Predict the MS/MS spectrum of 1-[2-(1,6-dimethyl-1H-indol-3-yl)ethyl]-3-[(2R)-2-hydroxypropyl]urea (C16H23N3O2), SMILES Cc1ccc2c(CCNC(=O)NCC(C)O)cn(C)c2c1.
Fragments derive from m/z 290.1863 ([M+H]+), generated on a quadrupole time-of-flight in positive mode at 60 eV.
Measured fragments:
> (157.089 100) (C11H11N+)
> (156.081 72) (C11H10N+)
> (172.112 15) (C12H14N+)
> (130.066 13) (C9H8N+)
> (115.055 11) (C9H7+)
> (129.070 11) (C10H9+)
> (144.081 10) (C10H10N+)
> (142.065 9) (C10H8N+)
> (91.055 7)
> (116.063 6)
> (171.104 5) (C12H13N+)
> (128.063 5) (C10H8+)
